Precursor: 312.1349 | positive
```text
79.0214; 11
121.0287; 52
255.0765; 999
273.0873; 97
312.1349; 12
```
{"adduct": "[M+H]+", "candidate_formulas": "C17H17N3O3 (+2.0 ppm), C16H22ClNO3 (-3.8 ppm), C14H21ClF3NO (+4.0 ppm); 17 CHNOPSFCl formulas within 5 ppm", "formula": "C17H17N3O3", "fragments": "255.0765 C14H11N2O3+; 121.0287 C7H5O2+", "groups": "amide, benzene ring, pyridine", "smiles": "Cn1c(C(=O)Nc2ccc(C(=O)NC3CC3)cc2)cccc1=O", "instrument": "Orbitrap ID-X", "collision_energy": "20% (normalized)"}
